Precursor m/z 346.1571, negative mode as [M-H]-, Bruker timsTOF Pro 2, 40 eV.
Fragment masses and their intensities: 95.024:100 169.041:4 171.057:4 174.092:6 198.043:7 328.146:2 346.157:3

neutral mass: 347.1634
precursor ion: C21H20N3O2-
fragments: 198.043 C11H6N2O2-, 174.092 C11H12NO-, 171.057 C10H7N2O-, 169.041 C10H5N2O-, 95.024 C4H3N2O-
formula: C21H21N3O2
rdbe: 13
groups: amide, benzene ring
smiles: Cc1cccc(C(C)C)c1NC(=O)c1cccc(Oc2cnccn2)c1
